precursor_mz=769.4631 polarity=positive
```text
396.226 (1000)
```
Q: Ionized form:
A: [2M+Na]+
Q: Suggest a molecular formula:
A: C21H31N3O3
Q: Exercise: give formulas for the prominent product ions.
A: 396.226 C21H31N3NaO3+
Q: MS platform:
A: Bruker timsTOF Pro 2
Q: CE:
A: 60 eV
Q: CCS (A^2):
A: 271.9
